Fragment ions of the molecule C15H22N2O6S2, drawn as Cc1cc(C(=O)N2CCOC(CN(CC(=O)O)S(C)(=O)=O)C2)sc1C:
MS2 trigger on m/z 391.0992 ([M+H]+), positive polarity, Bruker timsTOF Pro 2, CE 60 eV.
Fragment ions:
abundant, >30%	139.022 [C7H7OS+]
less abundant, 5-30%	67.054 [C5H7+], 141.018
low abundance, <5%	77.038, 111.026 [C6H7S+]
Ion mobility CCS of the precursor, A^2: 187.1
